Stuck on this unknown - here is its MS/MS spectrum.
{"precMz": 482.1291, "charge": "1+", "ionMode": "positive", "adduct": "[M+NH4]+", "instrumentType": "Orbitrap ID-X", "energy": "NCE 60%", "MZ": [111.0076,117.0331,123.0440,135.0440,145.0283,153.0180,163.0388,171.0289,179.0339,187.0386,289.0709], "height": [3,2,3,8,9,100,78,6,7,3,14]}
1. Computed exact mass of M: 464.0955
2. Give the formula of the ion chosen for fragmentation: C21H24NO12+
3. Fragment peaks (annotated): 289.0709 C15H13O6+, 187.0386 C11H7O3+, 179.0339 C9H7O4+, 163.0388 C9H7O3+, 153.0180 C7H5O4+, 145.0283 C9H5O2+, 135.0440 C8H7O2+, 111.0076 C5H3O3+
4. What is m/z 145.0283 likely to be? C9H5O2+
5. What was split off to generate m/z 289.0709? C6H11NO6
6. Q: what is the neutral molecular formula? C21H20O12
7. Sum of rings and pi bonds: 12
8. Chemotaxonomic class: Phenylpropanoids and polyketides > Flavonoids > Flavonoid glycosides
9. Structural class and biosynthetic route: Shikimates and Phenylpropanoids > Flavonoids
10. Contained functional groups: carboxylic acid; ketone; phenol; alcohol; glycoside; benzene ring
11. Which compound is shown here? Eriodictyol 7-O-glucuronide
12. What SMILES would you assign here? O=C1CC(c2ccc(O)c(O)c2)Oc2cc(OC3OC(C(=O)O)C(O)C(O)C3O)cc(O)c21
13. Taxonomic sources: Chrysanthemum x morifolium, Chrysanthemum indicum
